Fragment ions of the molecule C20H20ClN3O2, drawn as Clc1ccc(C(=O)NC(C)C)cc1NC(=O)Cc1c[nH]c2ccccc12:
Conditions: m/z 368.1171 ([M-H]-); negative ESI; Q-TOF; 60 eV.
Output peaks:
strong (>30%): 90.0353
medium (5-30%): 128.0509 126.0114 211.0635 118.0290
weak (<5%): 151.9896 130.0664 145.0415
CCS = 181.2
